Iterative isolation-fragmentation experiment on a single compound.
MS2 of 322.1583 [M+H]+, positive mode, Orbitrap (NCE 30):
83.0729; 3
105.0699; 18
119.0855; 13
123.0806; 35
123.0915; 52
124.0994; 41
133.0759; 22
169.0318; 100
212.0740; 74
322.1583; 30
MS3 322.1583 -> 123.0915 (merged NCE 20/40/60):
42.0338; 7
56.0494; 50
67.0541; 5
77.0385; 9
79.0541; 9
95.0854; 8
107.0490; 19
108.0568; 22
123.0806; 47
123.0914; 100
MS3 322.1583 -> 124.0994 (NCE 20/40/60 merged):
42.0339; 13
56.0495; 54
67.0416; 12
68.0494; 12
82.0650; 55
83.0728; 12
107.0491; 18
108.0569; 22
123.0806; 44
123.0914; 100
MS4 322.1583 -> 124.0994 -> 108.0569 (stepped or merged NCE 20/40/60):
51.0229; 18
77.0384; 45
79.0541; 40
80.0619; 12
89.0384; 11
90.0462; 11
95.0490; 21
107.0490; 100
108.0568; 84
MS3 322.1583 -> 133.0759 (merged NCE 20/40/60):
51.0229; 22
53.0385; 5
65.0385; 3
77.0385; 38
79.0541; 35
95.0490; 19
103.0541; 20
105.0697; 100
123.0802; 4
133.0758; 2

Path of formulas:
C16H24N3O2S+ -(C9H13NO2S)-> C7H11N2+
C16H24N3O2S+ -(C9H12NO2S)-> C7H12N2+
C16H24N3O2S+ -(C8H15NO2S)-> C8H9N2+
{"formula": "C16H23N3O2S", "smiles": "Cc1ccc(C)c(S(=O)(=O)N(C)Cc2c(C)nn(C)c2C)c1"}
